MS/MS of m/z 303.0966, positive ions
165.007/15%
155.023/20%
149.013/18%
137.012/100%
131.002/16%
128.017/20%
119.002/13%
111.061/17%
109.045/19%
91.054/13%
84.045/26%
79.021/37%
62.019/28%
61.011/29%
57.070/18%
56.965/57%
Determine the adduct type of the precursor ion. [M+H-H2O]+
Formulas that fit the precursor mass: C10H17ClN6O4 (-0.3 ppm), C13H18F2N2O3S (-2.3 ppm), C15H19ClF2O3 (+2.5 ppm), C15H16N2O6 (-3.0 ppm), C14H22FO3PS (-3.9 ppm); 31 CHNOPSFCl formulas within 5 ppm
Predicted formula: C13H18F2N2O3S
Instrument: Orbitrap ID-X
Which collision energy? NCE 60
